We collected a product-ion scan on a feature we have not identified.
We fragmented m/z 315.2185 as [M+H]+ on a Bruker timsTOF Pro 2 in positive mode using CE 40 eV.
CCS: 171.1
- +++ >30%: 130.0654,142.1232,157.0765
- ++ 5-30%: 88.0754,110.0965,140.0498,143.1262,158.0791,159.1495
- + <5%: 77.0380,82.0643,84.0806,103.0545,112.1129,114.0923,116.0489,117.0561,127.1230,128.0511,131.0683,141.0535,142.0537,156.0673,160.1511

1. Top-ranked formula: C18H26N4O
2. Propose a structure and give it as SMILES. COCCN1CCC(NCc2c[nH]nc2-c2ccccc2)CC1
